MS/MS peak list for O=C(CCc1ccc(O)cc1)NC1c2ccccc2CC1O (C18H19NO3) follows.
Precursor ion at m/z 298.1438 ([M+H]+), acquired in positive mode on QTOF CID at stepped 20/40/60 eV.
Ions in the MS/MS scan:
| m/z | rel. int. | ion |
|---|---|---|
| 107.050 | 100 | C7H7O+ |
| 133.066 | 84 | C9H9O+ |
| 166.087 | 36 | C9H12NO2+ |
| 105.071 | 26 | C8H9+ |
| 77.039 | 14 | C6H5+ |
| 149.060 | 10 | C9H9O2+ |
| 79.055 | 8 | C6H7+ |
| 115.055 | 8 | C9H7+ |
| 103.055 | 8 | C8H7+ |
| 91.055 | 6 | C7H7+ |
| 132.081 | 3 | C9H10N+ |
| 121.065 | 2 | C8H9O+ |
